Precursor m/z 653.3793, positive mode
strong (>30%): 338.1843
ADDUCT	[2M+Na]+
FORMULA	C18H25N3O2
FRAGMENTS	338.1843 C18H25N3NaO2+
RDBE	8
INSTRUMENT	Bruker timsTOF Pro 2
COLLISION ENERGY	20 eV
CCS	256.9
